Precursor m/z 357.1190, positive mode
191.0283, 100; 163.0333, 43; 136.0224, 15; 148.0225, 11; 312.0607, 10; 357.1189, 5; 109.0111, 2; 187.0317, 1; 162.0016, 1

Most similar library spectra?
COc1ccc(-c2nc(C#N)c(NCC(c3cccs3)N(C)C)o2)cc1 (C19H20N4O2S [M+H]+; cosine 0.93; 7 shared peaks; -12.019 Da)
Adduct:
[M+H]+
Which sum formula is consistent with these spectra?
C18H17FN4OS
Annotate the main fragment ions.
312.0607 C16H11FN3OS+
Structure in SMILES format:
CN(C)C(CNc1oc(-c2ccccc2F)nc1C#N)c1cccs1
Instrument:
Bruker timsTOF Pro 2
CE:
20 eV
CCS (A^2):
185.4
